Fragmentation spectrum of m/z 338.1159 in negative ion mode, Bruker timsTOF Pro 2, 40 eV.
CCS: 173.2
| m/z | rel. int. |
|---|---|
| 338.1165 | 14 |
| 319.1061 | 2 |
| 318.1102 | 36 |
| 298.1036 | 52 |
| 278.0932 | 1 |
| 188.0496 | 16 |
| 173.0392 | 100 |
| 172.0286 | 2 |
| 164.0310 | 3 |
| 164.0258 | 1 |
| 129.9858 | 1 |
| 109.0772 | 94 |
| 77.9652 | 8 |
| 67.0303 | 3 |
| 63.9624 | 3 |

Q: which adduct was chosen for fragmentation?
[M-H]-
exact_mass_neutral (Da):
339.1228
Candidate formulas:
C13H20F3N3O2S (+1.0 ppm), C8H21ClF3N7S (+3.5 ppm), C11H22FN5O2S2 (+9.7 ppm); 60 CHNOPSFCl formulas within 10 ppm
Formula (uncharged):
C13H20F3N3O2S
Major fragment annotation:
298.1036 C13H17FN3O2S-; 173.0392 C6H9N2O2S-; 109.0772 C6H9N2-
Identify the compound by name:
1-(propan-2-yl)-N-[2-(trifluoromethyl)cyclohexyl]-1H-pyrazole-4-sulfonamide
Connectivity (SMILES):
C1CCCC(NS(=O)(=O)c2cnn(C(C)C)c2)C1C(F)(F)F
